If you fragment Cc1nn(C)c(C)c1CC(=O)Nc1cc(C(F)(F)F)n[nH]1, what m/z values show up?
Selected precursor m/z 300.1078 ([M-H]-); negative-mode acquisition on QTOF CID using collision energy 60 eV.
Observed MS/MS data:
- 81.0018: 28%
- 82.0098: 100%
- 90.0109: 3%
- 99.9997: 18% <C4F2N->
- 102.0158: 15% <C4H2F2N->
- 119.0240: 5%
- 130.0213: 16% <C4H2F2N3->
- 150.0286: 64% <C4H3F3N3->
- 176.0083: 7% <C5HF3N3O->
- 198.0477: 4%
Collision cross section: 177.5
